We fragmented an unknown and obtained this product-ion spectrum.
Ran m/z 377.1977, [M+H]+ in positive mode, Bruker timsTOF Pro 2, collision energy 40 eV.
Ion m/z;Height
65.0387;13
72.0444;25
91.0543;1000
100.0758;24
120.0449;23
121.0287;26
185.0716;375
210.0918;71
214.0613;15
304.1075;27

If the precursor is [M+H]+, then M = 377.1977 - 1.0073 = 376.1904 Da.
There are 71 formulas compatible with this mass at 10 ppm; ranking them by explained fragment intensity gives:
C15H24N10S -0.5 ppm, 100%
C16H30Cl2N6 -1.3 ppm, 100%
C22H24N4O2 +1.3 ppm, 100%
C17H25ClN8 +3.6 ppm, 100%
Both C22H24N4O2 and C15H24N10S account for the product ions equally. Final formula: C22H24N4O2 (+1.3 ppm, RDBE 13).
Can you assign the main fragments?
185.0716 C11H9N2O+, loss of C11H16N2O
91.0543 C7H7+, loss of C15H18N4O2; benzyl/tropylium
Fragment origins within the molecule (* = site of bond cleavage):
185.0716 *C(=O)c1cnn(Cc2ccccc2)c1
91.0543 *Cc1ccccc1
Formula C22H24N4O2 - structure CCN(CC)C(=O)c1ccc(NC(=O)c2cnn(Cc3ccccc3)c2)cc1.
